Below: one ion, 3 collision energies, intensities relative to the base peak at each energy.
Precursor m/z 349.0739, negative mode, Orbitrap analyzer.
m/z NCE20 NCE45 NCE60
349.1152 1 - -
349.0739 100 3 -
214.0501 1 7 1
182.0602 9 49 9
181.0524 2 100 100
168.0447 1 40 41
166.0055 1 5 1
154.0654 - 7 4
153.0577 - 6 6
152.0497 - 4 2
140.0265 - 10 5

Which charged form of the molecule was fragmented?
[M-H]-
Fragment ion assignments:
168.0447 C11H6NO-
Proposed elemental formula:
C20H15ClN2O2
Proposed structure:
Cc1cc(Cl)ccc1NC(=O)CN1C(=O)c2cccc3cccc1c23
